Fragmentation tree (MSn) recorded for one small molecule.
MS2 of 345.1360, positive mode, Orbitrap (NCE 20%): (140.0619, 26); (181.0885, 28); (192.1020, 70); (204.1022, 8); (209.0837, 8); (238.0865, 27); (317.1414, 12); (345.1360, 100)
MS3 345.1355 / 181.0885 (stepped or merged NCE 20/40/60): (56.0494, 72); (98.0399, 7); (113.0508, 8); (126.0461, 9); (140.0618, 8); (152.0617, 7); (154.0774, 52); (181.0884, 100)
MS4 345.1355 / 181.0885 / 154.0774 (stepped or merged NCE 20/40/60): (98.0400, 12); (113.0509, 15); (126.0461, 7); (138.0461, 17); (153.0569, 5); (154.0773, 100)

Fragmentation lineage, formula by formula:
C17H18FN4O3+, minus C9H8O3 gives C8H10FN4+, minus CHN gives C7H9FN3+
adduct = [M+H]+
formula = C17H17FN4O3
smiles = Cc1ccccc1OCC(=O)N1CCN(c2ncc(F)cn2)C(=O)C1
